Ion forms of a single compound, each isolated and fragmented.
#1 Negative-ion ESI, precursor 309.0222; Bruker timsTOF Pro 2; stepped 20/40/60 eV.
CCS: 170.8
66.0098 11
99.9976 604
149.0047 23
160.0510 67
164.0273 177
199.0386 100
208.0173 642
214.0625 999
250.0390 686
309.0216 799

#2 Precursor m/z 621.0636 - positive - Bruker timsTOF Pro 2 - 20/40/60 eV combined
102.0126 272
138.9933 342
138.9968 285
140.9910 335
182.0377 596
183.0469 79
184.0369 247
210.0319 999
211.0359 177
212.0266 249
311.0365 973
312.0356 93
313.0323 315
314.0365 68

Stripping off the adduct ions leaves 310.0295 from 309.0222 as [M-H]-, 310.0282 from 621.0636 as [2M+H]+.
Give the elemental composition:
C12H11ClN4O2S
Which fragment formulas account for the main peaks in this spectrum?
from the [M-H]- precursor, 208.0173 C10H7ClNO2-, 164.0273 C9H7ClN-, 99.9976 C2H2N3S-
Connectivity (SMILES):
O=C(Nc1nncs1)C(C)NC(=O)c1ccccc1Cl
